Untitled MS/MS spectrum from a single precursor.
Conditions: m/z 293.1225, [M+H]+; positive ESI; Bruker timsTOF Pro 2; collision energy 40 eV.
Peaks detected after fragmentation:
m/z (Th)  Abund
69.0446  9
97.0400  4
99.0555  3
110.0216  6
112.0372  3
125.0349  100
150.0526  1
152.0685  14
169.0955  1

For [M+H]+ the neutral molecule weighs 293.1225 - 1.0073 = 292.1152.
Taking C11H15F3N4O2 from the 26 candidates at 10 ppm (+1.8 ppm error, RDBE 5).
Fragment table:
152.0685 C6H9F3N+, loss of C5H7N3O2
125.0349 C5H5N2O2+, loss of C6H11F3N2
110.0216 C3H3F3N+, loss of C8H13N3O2
97.0400 C4H5N2O+, loss of C7H11F3N2O
69.0446 C3H5N2+, loss of C8H11F3N2O2
Possible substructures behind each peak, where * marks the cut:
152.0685 *C1CCN(CC(F)(F)F)C1
125.0349 *C(=O)c1cn(C)c(=O)[nH]1
97.0400 *c1cn(C)c(=O)[nH]1
Structure: C1CC(NC(=O)c2cn(C)c(=O)[nH]2)CN1CC(F)(F)F (C11H15F3N4O2).
